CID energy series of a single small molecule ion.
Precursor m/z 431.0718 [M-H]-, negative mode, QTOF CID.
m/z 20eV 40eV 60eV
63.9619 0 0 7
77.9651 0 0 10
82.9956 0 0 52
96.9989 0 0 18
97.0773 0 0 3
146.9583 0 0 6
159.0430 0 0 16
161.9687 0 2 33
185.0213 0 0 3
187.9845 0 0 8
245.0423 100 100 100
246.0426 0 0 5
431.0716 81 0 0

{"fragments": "245.0423 C9H13N2O2S2-; 161.9687 C4H4NO2S2-; 96.9989 C4H3NS-; 82.9956 C4H3S-; 77.9651 NO2S-", "formula": "C18H19F3N2O3S2", "smiles": "O=C(Cc1cccc(C(F)(F)F)c1)N1CCC(NS(=O)(=O)c2cccs2)CC1"}
